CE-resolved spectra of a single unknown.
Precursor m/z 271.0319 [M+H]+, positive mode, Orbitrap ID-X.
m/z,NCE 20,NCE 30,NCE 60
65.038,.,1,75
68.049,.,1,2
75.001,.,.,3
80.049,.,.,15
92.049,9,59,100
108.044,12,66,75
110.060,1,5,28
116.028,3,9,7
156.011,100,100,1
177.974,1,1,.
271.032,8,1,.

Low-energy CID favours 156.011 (C6H6NO2S+), whereas high-energy CID favours 92.049 (C6H6N+).
Question: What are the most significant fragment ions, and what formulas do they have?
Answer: 156.011 C6H6NO2S+, 92.049 C6H6N+
Question: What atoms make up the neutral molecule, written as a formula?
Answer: C9H10N4O2S2
Question: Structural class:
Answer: Benzenesulfonamides
Question: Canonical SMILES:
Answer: Cc1nnc(NS(=O)(=O)c2ccc(N)cc2)s1
Question: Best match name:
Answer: sulfamethizole
